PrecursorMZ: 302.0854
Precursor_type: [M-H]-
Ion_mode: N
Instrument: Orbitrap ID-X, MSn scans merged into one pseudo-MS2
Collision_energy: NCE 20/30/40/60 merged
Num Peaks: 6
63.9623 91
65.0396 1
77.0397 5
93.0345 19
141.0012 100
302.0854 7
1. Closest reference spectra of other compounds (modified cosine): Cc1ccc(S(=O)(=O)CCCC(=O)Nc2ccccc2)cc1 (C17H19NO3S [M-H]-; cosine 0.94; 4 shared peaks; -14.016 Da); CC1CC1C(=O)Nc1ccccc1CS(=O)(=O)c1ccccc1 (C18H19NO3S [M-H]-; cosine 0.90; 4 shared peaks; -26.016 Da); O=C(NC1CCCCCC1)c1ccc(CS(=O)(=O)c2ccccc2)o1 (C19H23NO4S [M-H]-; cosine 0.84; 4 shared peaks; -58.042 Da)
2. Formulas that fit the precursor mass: C16H17NO3S (-0.8 ppm), C10H16F3NO6 (-1.0 ppm), C7H19FN5O3PS (-1.2 ppm), C17H10FN5 (+2.2 ppm), C13H15F2NO5 (+2.8 ppm); 24 CHNOPSFCl formulas within 5 ppm
3. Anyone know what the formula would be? C16H17NO3S
4. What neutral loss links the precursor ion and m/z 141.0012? C10H11NO
5. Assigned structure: Cc1ccccc1NC(=O)CCS(=O)(=O)c1ccccc1
6. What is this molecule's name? 3-(benzenesulfonyl)-N-(2-methylphenyl)propanamide
